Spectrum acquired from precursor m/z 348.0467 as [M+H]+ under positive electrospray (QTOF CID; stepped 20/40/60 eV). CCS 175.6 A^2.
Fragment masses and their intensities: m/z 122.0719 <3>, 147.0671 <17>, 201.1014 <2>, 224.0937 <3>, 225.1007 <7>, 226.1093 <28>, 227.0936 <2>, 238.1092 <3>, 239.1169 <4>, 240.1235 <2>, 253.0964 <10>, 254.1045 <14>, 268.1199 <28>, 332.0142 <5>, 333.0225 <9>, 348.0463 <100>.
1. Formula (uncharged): C14H14BrN5O
2. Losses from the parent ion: BrH (hydrogen bromide) to 268.1199
3. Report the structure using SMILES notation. COc1cc(Nc2nc(C)nc3c2cnn3C)ccc1Br
